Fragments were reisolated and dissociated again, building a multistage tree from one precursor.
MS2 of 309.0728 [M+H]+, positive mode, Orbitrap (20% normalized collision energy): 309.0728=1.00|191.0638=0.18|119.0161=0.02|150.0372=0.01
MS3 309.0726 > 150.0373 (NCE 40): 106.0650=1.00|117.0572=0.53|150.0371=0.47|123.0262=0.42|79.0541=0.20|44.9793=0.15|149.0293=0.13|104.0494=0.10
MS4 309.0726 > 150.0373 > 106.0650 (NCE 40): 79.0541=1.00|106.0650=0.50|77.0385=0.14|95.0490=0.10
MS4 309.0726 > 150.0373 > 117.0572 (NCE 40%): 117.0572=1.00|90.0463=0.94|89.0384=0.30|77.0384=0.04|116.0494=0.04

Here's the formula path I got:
C14H17N2O2S2+ -(C6H9NO2S)-> C8H8NS+ -(CS)-> C7H8N+
C14H17N2O2S2+ -(C6H9NO2S)-> C8H8NS+ -(HS)-> C8H7N+
Question: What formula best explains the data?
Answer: C14H16N2O2S2
Question: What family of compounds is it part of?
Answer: Amines
Question: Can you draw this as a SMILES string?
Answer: CN(c1nc(-c2ccccc2)cs1)C1CCS(=O)(=O)C1
